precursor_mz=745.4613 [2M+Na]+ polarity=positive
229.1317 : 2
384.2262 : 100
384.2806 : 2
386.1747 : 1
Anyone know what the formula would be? C20H31N3O3. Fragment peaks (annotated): 384.2262 C20H31N3NaO3+. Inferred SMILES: O(C)c1ccccc1N1CCC(NC(=O)NCC2CCCC(O)C2)CC1. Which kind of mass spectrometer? Bruker timsTOF Pro 2. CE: 40 eV. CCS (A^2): 271.1.
